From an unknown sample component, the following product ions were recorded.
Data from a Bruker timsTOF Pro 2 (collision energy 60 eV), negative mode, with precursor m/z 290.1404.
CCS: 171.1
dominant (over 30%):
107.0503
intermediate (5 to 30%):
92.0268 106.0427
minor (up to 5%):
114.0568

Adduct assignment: [M-H]-. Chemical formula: C16H21NO4. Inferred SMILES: Cc1cccc(OCCCC(=O)N2CCC(C(=O)O)C2)c1.
